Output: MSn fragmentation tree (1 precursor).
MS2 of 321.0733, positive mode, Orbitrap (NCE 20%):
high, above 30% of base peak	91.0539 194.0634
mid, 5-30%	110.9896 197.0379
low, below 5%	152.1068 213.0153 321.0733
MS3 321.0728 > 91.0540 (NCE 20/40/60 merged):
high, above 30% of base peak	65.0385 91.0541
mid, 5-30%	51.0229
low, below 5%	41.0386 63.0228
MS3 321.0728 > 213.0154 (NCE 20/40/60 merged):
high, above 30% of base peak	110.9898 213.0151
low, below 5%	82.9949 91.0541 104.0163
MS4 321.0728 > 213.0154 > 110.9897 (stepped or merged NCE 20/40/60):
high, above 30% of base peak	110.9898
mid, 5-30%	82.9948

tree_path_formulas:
C15H17N2O2S2+ -(C8H10N2O2S2)-> C7H7+
C15H17N2O2S2+ -(C7H8O)-> C8H9N2OS2+ -(C3H6N2S)-> C5H3OS+
- PRECURSOR_TYPE: [M+H]+
- Write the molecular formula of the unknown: C15H16N2O2S2
- SMILES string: O=C(NC(=S)N(CCO)Cc1ccccc1)c1cccs1
